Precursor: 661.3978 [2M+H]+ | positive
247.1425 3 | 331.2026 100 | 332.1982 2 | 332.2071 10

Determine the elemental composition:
C19H26N2O3
Main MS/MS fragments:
331.2026 C19H27N2O3+, 247.1425 C14H19N2O2+
Any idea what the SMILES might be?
CC(C)N(C(=O)CC1CC(=O)Nc2ccccc21)C1CCOCC1
MS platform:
Bruker timsTOF Pro 2
CE:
20 eV
CCS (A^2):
249.1
